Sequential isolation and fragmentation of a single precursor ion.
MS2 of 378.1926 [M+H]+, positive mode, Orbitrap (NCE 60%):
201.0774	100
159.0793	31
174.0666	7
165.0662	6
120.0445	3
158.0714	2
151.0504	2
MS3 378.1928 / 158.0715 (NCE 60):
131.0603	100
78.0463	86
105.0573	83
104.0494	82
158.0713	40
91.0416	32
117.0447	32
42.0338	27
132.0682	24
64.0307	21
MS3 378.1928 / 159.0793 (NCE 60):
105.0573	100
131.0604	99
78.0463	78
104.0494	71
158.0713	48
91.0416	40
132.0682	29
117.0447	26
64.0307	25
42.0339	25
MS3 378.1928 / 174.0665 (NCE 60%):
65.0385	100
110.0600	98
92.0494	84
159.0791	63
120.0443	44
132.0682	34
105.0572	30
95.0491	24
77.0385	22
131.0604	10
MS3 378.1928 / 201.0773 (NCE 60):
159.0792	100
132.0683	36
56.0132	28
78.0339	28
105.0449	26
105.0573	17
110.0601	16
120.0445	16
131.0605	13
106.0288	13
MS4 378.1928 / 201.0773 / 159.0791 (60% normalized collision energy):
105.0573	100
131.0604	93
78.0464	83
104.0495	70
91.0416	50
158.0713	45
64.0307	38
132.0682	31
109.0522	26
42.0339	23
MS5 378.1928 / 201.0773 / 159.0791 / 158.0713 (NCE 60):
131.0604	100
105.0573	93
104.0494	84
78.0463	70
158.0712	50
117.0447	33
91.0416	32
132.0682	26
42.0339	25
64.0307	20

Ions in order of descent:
C21H24N5O2+, minus C12H16N2O2 gives C9H8N3+
C21H24N5O2+, minus C12H15N2O2 gives C9H9N3+
C21H24N5O2+, minus C12H16N2O gives C9H8N3O+
C21H24N5O2+, minus C11H15NO gives C10H9N4O+, minus CNO gives C9H9N3+, minus H gives C9H8N3+
What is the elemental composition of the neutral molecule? C21H23N5O2
Propose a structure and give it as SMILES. CC1CN(C(=O)NCc2ccc(-n3ccnc3)nc2)CC(c2ccccc2)O1
